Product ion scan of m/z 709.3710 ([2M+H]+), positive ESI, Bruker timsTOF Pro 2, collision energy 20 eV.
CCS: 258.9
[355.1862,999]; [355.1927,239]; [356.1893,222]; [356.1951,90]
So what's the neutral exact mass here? 354.1804
Neutral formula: C18H22N6O2
Looking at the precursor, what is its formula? C36H45N12O4+
